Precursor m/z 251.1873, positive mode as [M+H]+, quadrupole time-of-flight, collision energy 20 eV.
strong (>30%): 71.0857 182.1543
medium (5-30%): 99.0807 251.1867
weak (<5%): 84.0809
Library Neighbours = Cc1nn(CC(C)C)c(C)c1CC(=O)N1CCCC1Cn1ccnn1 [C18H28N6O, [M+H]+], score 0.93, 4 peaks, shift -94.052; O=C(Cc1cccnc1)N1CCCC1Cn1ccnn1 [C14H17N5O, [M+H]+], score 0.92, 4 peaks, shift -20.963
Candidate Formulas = C13H22N4O (+2.6 ppm), C11H27N2O2P (-4.0 ppm), C12H26O5 (+8.0 ppm); 5 CHNOPSFCl formulas within 10 ppm
Formula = C13H22N4O
Groups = amide; piperidine
Smiles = CCC(C)(C)C(=O)N1CCCC(n2cncn2)C1
